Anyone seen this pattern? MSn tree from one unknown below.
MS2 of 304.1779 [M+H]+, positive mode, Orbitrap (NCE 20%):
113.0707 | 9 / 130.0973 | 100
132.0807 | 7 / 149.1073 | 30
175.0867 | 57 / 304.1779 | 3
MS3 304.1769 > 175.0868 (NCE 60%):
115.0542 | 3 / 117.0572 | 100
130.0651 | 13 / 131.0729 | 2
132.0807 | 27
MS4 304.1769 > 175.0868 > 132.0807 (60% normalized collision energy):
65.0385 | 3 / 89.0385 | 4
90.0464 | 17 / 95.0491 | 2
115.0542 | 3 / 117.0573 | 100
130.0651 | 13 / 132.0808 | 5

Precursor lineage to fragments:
C15H22N5O2+ -(C5H11N3O)-> C10H11N2O+ -(CHNO)-> C9H10N+
1. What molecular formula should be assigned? C15H21N5O2
2. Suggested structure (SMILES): O=C(NCCN1CCNC1=O)NC1CCCc2cccnc21
